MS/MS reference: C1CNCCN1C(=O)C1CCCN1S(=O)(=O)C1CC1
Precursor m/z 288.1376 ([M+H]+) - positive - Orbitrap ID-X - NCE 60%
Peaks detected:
> 30 %: m/z 41.0386 [C3H5+],70.0650 [C4H8N+],110.0963 [C7H12N+],174.0584 [C7H12NO2S+]
5–30 %: m/z 68.0493 [C4H6N+],87.0915 [C4H11N2+]
≤ 5 %: m/z 82.0650 [C5H8N+],85.0759 [C4H9N2+],105.0004 [C3H5O2S+],108.0806 [C7H10N+]
